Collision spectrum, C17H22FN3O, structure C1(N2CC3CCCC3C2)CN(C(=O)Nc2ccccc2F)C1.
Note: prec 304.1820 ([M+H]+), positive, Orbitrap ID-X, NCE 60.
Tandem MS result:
data = [
    (150.128,100),
    (124.112,29),
    (56.049,24),
    (95.085,17),
    (233.107,14),
    (81.070,13),
    (304.181,10),
    (235.123,8),
    (67.054,8),
    (93.070,8),
    (129.044,7),
    (70.065,7),
    (68.049,7),
    (249.138,6),
    (58.065,6),
    (165.139,6),
    (138.128,5),
    (105.069,5),
    (99.055,4),
    (112.112,4)
]
